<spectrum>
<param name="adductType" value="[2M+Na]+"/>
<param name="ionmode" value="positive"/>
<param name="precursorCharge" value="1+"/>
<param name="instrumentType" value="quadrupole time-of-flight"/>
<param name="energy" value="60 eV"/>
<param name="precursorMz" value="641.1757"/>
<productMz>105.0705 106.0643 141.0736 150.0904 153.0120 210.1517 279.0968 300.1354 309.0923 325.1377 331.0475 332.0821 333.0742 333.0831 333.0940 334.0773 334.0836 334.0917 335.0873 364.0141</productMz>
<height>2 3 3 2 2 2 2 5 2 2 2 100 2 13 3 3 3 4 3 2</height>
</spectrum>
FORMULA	C17H15N3OS
SMILES	c1(-c2nc(-c3ccccn3)sc2C)ccc(NC(C)=O)cc1
